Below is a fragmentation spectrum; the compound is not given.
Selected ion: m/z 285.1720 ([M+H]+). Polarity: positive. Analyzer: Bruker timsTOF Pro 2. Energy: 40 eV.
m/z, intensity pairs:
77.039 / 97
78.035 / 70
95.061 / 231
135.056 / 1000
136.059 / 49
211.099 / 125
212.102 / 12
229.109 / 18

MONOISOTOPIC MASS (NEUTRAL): 284.1637
Precursor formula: C16H21N4O+
Annotate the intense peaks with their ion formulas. 211.099 C12H11N4+, 135.056 C7H7N2O+, 95.061 C5H7N2+
Ion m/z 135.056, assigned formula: C7H7N2O+
Which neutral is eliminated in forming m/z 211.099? C4H10O
MolecularFormula: C16H20N4O
What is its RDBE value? 9
functional_groups: amide, pyridine, pyrazole
Structure, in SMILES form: CC(C)(C)n1nc(C(=O)Nc2ccccn2)cc1C1CC1
